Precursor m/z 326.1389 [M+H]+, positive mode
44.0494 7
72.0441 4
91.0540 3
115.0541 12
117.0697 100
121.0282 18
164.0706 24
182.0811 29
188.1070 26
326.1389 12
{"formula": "C19H19NO4", "precursor_ion": "C19H20NO4+", "diagnostic_ions": "91.0540 = benzyl/tropylium", "rdbe": "11", "name": "4-{2-[(2,3-dihydro-1H-inden-1-yl)formamido]ethoxy}benzoic acid", "smiles": "O=C(O)c1ccc(OCCNC(=O)C2CCc3ccccc32)cc1", "instrument": "Orbitrap ID-X", "collision_energy": "stepped or merged NCE 15/20/60"}
